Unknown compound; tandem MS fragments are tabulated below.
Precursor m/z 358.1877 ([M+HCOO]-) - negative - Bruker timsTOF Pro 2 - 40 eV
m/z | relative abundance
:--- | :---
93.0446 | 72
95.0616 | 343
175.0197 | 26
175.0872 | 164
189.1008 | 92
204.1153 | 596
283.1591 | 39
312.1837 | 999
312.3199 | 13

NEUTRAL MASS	313.1903
PRECURSOR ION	C18H24N5O3-
FRAGMENTS	312.1837 C17H22N5O-; 204.1153 C11H14N3O-; 95.0616 C5H7N2-
NEUTRAL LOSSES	CH2O2 (formic acid from the adduct) to 312.1837
FORMULA	C17H23N5O
RDBE	9
GROUPS	amide; aniline nitrogen; pyridine; pyrrolidine; pyrazole
SMILES	CC1CN(c2ccccn2)CC1C(=O)NCCc1ccnn1C
